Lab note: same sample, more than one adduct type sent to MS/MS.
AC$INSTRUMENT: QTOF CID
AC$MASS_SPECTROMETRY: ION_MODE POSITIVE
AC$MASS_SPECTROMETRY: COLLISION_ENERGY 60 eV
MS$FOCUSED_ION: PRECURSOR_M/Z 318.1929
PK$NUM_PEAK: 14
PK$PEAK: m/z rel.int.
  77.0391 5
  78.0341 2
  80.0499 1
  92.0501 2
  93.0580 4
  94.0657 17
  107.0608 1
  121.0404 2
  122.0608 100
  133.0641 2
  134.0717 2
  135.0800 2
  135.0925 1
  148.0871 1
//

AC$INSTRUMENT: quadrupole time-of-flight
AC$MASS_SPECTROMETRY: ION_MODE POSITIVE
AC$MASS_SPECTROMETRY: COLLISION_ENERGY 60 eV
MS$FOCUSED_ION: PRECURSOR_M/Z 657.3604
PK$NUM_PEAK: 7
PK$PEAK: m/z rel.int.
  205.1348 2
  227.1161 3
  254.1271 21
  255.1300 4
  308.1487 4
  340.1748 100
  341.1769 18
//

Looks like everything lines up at 317.1856 from 318.1929 as [M+H]+, 317.1856 from 657.3604 as [2M+Na]+ neutral.
1. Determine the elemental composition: C16H23N5O2
2. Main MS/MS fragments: from the [2M+Na]+ precursor, 340.1748 C16H23N5NaO2+; 308.1487 C15H19N5NaO+; 227.1161 C12H16N2NaO+
3. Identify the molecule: 1-(1,5-dimethyl-1H-pyrrole-2-carbonyl)-2-[3-(methoxymethyl)-1H-1,2,4-triazol-5-yl]piperidine
4. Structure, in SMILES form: COCc1n[nH]c(C2CCCCN2C(=O)c2ccc(C)n2C)n1
